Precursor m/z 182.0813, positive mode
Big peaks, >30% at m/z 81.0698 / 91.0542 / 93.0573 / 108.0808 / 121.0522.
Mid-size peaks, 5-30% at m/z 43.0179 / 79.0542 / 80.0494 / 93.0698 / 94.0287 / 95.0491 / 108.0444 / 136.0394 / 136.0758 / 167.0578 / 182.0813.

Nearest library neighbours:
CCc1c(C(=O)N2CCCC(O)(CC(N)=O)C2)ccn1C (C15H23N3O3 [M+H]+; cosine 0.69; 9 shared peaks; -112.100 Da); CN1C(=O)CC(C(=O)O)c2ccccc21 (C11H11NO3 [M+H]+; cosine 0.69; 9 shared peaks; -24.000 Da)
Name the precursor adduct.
[M+H]+
Mass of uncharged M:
181.0739
Composition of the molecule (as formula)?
C9H11NO3
Fragmentation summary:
121.0522 C7H7NO+; 108.0808 C7H10N+; 93.0573 C6H7N+
What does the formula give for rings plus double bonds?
5
Structure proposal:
CC(C)c1ccc(C(=O)O)c(=O)[nH]1
Instrument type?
Orbitrap ID-X
Which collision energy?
60% (normalized)
